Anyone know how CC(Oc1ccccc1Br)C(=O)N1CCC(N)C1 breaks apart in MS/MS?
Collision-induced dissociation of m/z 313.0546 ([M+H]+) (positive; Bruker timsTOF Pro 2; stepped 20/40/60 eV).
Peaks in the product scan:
{"mass": [313.055, 142.111, 113.108, 198.975, 120.058, 141.103, 85.077, 154.950, 91.055, 86.085, 96.082],
 "RelativeIntensity": [1000, 388, 277, 222, 213, 173, 126, 81, 76, 60, 55],
 "label": ["C13H18BrN2O2+", "C7H14N2O+", "C6H13N2+", "C8H8BrO+", "C8H8O+", "C7H13N2O+", "C4H9N2+", "C6H4Br+", "C7H7+", "C4H10N2+", "C6H10N+"]}
